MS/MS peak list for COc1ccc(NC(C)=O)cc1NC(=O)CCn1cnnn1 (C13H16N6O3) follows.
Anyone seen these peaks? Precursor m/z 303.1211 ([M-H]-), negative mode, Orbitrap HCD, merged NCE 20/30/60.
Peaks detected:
42.0092:3 69.0200:69[CHN4-] 121.0398:4 122.0478:3[C4H4N5-] 149.0347:9 164.0582:100 179.0816:97 233.0920:4 275.1139:22 303.1203:10[C13H15N6O3-]
